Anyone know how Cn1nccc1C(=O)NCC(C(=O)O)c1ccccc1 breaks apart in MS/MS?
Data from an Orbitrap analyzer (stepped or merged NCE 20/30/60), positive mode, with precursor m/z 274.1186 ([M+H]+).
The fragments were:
274.119; 1000 C14H16N3O3+ | 109.040; 989 C5H5N2O+ | 138.066; 490 C6H8N3O+ | 228.114; 233 C13H14N3O+ | 83.060; 211 C4H7N2+ | 103.054; 156 C8H7+
56.013; 144 C2H2NO+ | 95.060; 137
